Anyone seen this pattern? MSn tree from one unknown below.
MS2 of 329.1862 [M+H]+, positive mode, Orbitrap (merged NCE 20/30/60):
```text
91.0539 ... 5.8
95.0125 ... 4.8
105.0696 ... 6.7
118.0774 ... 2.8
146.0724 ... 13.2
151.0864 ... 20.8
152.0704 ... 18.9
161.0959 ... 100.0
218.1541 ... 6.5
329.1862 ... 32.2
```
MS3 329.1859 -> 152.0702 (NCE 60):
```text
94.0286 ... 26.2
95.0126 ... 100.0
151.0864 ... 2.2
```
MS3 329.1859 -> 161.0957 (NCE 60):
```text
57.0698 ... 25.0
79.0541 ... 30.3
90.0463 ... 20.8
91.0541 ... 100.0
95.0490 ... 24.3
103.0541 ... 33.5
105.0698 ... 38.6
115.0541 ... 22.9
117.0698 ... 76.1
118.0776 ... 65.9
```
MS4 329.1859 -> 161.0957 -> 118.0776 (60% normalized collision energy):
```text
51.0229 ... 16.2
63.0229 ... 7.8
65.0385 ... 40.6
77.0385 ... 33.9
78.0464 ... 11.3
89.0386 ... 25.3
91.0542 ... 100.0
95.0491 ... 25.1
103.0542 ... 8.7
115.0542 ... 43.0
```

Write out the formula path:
C19H25N2O3+ -(C11H15NO)-> C8H10NO2+
C19H25N2O3+ -(C8H12N2O2)-> C11H13O+ -(C2H3O)-> C9H10+
Best-fit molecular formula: C19H24N2O3
Give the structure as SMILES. CC(C)(C)c1ccc(C(=O)NCCCNC(=O)c2ccco2)cc1
